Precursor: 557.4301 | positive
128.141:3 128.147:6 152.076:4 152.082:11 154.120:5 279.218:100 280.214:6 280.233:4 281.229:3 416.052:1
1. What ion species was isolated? [2M+H]+
2. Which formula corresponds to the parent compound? C15H26N4O
3. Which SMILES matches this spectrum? O=C(Nc1cnn(CCC)c1)N1CCCCC1C(C)C
4. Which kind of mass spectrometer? Bruker timsTOF Pro 2
5. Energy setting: 40 eV
6. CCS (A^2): 250.5
